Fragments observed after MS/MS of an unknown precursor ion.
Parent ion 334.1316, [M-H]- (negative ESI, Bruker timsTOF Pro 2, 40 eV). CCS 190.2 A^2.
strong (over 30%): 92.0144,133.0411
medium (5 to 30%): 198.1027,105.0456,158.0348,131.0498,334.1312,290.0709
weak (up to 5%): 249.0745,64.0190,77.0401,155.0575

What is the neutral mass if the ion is [M-H]-? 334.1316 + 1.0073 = 335.1389 Da.
Mass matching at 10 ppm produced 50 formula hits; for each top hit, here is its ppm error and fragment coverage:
C15H18FN5O3 -1.5 ppm, 99%
C18H17N5O2 +1.9 ppm, 99%
C16H22N3O3P -3.0 ppm, 99%
C13H18ClN9 +4.5 ppm, 99%
Fragment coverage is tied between C18H17N5O2 and C13H18ClN9; the assignment is C18H17N5O2 (+1.9 ppm, RDBE 13).
Breaking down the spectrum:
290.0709 C15H8N5O2-, loss of C3H8
158.0348 C8H4N3O-, loss of C10H12N2O
133.0411 C7H5N2O-, loss of C11H11N3O
105.0456 C6H5N2-, loss of C12H11N3O2
Fragmentation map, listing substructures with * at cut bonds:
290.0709 *n1ncc2ccc(NC(=O)c3cc(-c4ccco4)[nH]n3)cc21
158.0348 *C(=O)Nc1ccc2cnn(*)c2c1
133.0411 *c1cc(-c2ccco2)[nH]n1
The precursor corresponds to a C18H17N5O2 species with structure CC(C)n1ncc2ccc(NC(=O)c3cc(-c4ccco4)[nH]n3)cc21.
